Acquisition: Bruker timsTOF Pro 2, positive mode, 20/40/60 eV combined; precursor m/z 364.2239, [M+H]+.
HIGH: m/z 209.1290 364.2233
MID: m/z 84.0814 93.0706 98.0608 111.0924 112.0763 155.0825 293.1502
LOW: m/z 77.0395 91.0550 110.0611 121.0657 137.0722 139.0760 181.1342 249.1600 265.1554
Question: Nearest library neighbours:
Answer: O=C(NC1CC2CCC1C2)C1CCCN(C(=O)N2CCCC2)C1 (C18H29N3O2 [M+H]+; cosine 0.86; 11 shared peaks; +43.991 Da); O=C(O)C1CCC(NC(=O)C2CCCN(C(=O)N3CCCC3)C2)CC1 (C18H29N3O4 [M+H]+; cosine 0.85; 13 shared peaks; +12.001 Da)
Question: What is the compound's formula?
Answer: C19H29N3O4
Question: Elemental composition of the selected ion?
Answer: C19H30N3O4+
Question: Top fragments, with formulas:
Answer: 293.1502 C15H21N2O4+, 209.1290 C11H17N2O2+, 155.0825 C7H11N2O2+, 112.0763 C6H10NO+, 111.0924 C6H11N2+, 98.0608 C5H8NO+, 93.0706 C7H9+, 84.0814 C5H10N+
Question: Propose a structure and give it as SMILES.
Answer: O=C(O)C1CC2CC(NC(=O)C3CCCN(C(=O)N4CCCC4)C3)C2C1
